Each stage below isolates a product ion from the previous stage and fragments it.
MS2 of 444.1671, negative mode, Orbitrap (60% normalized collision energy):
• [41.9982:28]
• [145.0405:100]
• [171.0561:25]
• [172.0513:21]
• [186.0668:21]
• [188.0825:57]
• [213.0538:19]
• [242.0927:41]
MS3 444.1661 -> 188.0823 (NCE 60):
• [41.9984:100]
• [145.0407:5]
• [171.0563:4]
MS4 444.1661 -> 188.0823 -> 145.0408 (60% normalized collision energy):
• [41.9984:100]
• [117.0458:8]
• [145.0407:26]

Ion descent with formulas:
C24H22N5O4- -(C14H12N2O3)-> C10H10N3O- -(C2H5N)-> C8H5N2O-
adduct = [M-H]-
formula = C24H23N5O4
class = Benzodiazines
np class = Alkaloids > Anthranilic acid alkaloids > Quinazoline alkaloids
name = Fumiquinazoline a
smiles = c1cccc2c1N1C(=O)C(C)NC1C2(O)CC1C(=O)NC(C)c2nc3ccccc3c(=O)n21
reported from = Aspergillus fumigatus
